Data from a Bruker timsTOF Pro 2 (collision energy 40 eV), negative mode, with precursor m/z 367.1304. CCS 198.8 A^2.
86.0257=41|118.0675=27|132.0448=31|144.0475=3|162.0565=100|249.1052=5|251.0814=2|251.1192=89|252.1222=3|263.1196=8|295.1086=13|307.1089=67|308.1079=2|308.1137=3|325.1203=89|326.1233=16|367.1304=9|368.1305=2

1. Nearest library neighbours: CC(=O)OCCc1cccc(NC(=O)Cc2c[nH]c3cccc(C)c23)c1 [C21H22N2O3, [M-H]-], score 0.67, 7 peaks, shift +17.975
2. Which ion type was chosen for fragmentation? [M-H]-
3. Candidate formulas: C20H20N2O5 (+1.2 ppm), C20H29ClS2 (-6.1 ppm), C8H17F5N8O3 (+9.0 ppm); 105 CHNOPSFCl formulas within 10 ppm
4. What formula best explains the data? C20H20N2O5
5. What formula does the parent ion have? C20H19N2O5-
6. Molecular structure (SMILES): CC(=O)OCCc1cccc(NC(=O)c2cccc(N3CCOC3=O)c2)c1
7. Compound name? 2-{3-[3-(2-oxo-1,3-oxazolidin-3-yl)benzamido]phenyl}ethyl acetate
